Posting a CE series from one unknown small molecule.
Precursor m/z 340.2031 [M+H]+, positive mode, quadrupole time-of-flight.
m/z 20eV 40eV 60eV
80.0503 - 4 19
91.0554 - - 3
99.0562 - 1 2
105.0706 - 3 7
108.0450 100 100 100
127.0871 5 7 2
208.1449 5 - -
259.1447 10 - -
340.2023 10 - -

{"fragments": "108.0450 C6H6NO+, 80.0503 C5H6N+", "formula": "C20H25N3O2", "name": "1-[4-(1-methyl-1H-pyrrole-2-carbonyl)-1,4-diazepan-1-yl]-3-phenylpropan-1-one", "smiles": "c1(CCC(=O)N2CCCN(C(=O)c3cccn3C)CC2)ccccc1"}
